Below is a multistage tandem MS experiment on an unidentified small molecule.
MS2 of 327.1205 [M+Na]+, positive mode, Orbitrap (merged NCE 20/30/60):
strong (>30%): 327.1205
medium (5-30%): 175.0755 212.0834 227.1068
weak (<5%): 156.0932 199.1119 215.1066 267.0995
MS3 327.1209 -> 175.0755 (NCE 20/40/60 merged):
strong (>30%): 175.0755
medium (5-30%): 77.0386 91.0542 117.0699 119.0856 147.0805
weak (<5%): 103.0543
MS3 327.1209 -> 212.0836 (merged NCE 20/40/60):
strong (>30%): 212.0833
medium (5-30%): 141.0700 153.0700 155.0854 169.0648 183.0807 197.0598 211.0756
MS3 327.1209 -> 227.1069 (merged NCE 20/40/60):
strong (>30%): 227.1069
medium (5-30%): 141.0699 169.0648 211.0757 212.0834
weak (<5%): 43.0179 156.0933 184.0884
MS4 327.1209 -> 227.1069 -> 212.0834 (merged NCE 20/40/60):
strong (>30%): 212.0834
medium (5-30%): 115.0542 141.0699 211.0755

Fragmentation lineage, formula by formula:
C17H20NaO5+ -(C6H9NaO3)-> C11H11O2+
C17H20NaO5+ -(C3H8NaO3)-> C14H12O2+
C17H20NaO5+ -(C2H5NaO3)-> C15H15O2+ -(CH3)-> C14H12O2+
Question: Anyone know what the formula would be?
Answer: C17H20O5
Question: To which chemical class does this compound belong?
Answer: Organoheterocyclic compounds / Naphthofurans
Question: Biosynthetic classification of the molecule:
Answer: Terpenoids; Sesquiterpenoids; Eremophilane sesquiterpenoids
Question: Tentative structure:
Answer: CC(=O)OC1c2c(C)coc2C(=O)C23OC2CCC(C)C13C
